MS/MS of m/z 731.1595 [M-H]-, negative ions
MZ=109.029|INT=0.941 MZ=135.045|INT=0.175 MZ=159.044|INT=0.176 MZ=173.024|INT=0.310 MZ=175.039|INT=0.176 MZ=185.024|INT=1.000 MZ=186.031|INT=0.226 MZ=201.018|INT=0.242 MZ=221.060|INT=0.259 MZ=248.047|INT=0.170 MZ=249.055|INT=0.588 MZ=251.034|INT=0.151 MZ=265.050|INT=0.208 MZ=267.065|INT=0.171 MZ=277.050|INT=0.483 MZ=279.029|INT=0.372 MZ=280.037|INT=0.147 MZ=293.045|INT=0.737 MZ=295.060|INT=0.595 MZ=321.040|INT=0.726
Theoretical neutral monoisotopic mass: 732.1690. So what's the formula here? C37H32O16. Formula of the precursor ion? C37H31O16-. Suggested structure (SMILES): COC(=O)C(Cc1ccc(O)c(O)c1)OC(=O)C=Cc1ccc(O)c2c1C(C(=O)OC(Cc1ccc(O)c(O)c1)C(=O)O)C(c1ccc(O)c(O)c1)O2. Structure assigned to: 9'-Methyl lithospermate B. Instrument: Orbitrap ID-X. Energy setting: NCE 60.
